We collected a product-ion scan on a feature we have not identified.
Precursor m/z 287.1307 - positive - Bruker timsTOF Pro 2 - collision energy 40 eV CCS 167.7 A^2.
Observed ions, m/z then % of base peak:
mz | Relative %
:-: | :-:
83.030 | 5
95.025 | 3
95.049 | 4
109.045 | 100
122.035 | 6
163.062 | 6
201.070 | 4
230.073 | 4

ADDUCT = [M+H]+
FORMULA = C15H15FN4O
SMILES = Nc1ncncc1C(=O)N(Cc1ccc(F)cc1)C1CC1
